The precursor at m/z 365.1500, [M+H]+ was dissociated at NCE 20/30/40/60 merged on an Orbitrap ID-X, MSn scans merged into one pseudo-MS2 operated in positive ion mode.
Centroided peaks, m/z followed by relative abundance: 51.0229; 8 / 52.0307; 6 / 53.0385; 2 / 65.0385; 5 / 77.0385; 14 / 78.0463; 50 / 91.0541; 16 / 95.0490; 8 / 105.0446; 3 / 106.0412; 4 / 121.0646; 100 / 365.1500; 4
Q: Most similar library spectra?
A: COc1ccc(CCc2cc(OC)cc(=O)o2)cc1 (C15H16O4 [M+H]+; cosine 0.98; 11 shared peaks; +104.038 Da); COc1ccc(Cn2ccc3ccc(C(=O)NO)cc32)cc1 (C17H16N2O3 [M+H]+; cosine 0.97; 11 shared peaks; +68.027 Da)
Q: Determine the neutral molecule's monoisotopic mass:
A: 364.1423
Q: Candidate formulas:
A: C14H26ClN4O3P (-1.0 ppm), C21H20N2O4 (+1.1 ppm), C9H20F4N8OS (+2.8 ppm), C13H24N4O6S (+2.9 ppm), C16H20F4N2O3 (+4.7 ppm); 45 CHNOPSFCl formulas within 5 ppm
Q: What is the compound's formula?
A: C21H20N2O4
Q: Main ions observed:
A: 121.0646 C8H9O+; 95.0490 C6H7O+; 91.0541 C7H7+; 78.0463 C6H6+; 77.0385 C6H5+
Q: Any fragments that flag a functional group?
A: 121.0646 = methoxybenzyl; 91.0541 = benzyl/tropylium; 77.0385 = phenyl
Q: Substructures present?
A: methoxy, benzene ring, furan, pyrimidine
Q: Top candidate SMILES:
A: c12ccccc1oc1c(=O)n(C(C)C)c(=O)n(Cc3ccc(OC)cc3)c12
